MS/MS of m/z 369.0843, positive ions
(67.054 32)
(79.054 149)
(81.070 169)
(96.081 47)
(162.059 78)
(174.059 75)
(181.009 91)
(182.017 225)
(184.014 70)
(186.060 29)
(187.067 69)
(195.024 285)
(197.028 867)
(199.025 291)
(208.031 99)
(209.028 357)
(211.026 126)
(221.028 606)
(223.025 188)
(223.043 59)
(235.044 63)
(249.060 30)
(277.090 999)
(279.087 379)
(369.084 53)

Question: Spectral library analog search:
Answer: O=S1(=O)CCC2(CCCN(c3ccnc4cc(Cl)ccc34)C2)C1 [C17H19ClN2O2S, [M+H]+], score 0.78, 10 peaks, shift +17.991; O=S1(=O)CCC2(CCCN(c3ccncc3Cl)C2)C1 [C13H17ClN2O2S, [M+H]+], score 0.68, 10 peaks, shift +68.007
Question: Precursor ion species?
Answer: [M+H]+
Question: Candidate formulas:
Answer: C17H18ClFN2O2S (+2.4 ppm), C17H20O5S2 (+4.9 ppm), C10H14F6N4O2S (+7.8 ppm); 155 CHNOPSFCl formulas within 10 ppm
Question: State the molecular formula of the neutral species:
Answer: C17H18ClFN2O2S
Question: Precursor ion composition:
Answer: C17H19ClFN2O2S+
Question: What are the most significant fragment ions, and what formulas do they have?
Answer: 277.090 C15H15ClFN2+; 221.028 C11H7ClFN2+; 209.028 C10H7ClFN2+; 197.028 C9H7ClFN2+; 182.017 C9H6ClFN+
Question: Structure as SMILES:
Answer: O=S1(=O)CCC2(CCCN(c3ccnc4cc(F)c(Cl)cc34)C2)C1
Question: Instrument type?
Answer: Bruker timsTOF Pro 2
Question: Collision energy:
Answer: 60 eV
Question: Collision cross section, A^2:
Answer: 180.7
